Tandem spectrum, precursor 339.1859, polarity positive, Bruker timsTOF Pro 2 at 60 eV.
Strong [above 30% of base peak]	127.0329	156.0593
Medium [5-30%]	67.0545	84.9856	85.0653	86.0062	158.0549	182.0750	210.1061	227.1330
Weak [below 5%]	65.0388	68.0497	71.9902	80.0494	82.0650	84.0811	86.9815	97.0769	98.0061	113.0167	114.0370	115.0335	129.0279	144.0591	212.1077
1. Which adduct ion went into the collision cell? [M+H]+
2. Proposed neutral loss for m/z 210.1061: C6H11NO2
3. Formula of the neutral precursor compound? C16H26N4O2S
4. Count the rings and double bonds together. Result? 6
5. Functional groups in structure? amide, aniline nitrogen, piperidine
6. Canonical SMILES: CC(C)c1nnc(N2CCC(NC(=O)C3CCOCC3)CC2)s1
